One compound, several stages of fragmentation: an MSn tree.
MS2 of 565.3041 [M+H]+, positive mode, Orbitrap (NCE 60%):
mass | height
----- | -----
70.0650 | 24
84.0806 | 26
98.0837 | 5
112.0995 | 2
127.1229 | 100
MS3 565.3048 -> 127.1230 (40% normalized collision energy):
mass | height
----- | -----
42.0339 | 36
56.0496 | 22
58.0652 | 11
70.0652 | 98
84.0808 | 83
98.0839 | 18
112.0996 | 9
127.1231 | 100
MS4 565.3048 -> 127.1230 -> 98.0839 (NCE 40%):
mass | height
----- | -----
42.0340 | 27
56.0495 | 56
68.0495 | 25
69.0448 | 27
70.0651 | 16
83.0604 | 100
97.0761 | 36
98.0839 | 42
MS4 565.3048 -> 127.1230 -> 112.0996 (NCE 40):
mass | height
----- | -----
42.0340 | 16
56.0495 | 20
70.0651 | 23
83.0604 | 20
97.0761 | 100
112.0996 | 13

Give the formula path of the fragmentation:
C32H37N8O2+ -(C25H22N6O2)-> C7H15N2+ -(C2H5)-> C5H10N2+
C32H37N8O2+ -(C25H22N6O2)-> C7H15N2+ -(CH3)-> C6H12N2+
1. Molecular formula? C32H36N8O2
2. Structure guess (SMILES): c1nc2cc(OCCN3CCN(C)CC3)ccn2c1C(=O)Nc1cccc2c1c(C1CC1)nn2Cc1cccc(C)n1
